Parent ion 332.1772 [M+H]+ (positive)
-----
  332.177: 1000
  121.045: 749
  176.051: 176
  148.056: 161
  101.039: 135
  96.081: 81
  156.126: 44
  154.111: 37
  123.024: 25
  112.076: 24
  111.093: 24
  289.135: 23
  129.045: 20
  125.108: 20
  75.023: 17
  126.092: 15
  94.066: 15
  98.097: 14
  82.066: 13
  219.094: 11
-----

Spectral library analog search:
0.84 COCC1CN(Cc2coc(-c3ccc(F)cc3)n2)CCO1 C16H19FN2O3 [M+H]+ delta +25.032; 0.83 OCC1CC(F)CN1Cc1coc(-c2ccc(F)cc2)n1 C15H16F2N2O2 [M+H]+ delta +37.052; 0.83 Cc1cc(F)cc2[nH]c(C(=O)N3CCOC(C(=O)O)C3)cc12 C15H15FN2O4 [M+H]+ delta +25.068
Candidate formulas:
C18H22FN3O2 (+1.0 ppm), C15H26ClF4N (+2.8 ppm), C11H27F2N5S2 (+7.0 ppm), C11H27FN3O5P (+8.1 ppm); 35 CHNOPSFCl formulas within 10 ppm
Q: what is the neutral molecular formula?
C18H22FN3O2
Fragment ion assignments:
176.051 C10H7FNO+; 148.056 C9H7FN+; 96.081 C6H10N+
Total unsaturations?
9
Identify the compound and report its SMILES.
CN1CCC2OCCN(Cc3coc(-c4ccc(F)cc4)n3)C2C1
MS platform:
Bruker timsTOF Pro 2
CE:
20/40/60 eV combined
CCS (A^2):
175.3
